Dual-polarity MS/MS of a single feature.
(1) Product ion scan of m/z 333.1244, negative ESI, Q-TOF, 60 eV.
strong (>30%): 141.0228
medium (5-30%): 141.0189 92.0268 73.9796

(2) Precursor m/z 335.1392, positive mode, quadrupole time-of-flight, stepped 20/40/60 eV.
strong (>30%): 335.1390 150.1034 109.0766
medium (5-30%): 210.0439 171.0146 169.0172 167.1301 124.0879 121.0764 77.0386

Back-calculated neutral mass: 334.1317 from 333.1244 as [M-H]-; 334.1319 from 335.1392 as [M+H]+.
Assigned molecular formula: C15H19ClN6O. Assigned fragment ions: from the [M-H]- precursor, 141.0228 C6H6ClN2-. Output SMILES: Cn1cncc1C1CN(C(=O)c2[nH]nc(C3CC3)c2Cl)CC1N.
